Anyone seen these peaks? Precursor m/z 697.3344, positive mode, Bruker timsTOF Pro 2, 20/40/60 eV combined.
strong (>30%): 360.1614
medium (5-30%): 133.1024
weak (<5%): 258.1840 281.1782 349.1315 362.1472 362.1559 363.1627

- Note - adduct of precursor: [2M+Na]+
- What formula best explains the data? C18H27NO3S
- Detected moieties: amide, sulfone, benzene ring
- In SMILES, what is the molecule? CC1CC(C(=O)Nc2ccccc2CS(C)(=O)=O)CC(C)(C)C1
- Which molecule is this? N-[2-(methanesulfonylmethyl)phenyl]-3,3,5-trimethylcyclohexane-1-carboxamide
